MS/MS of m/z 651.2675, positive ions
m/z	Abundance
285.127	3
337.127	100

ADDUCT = [2M+Na]+
NEUTRAL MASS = 314.1379
FORMULA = C16H18N4O3
PRECURSOR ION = C32H36N8NaO6+
FRAGMENTS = 337.127 C16H18N4NaO3+
INSTRUMENT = Bruker timsTOF Pro 2
COLLISION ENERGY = 40 eV
CCS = 262.6
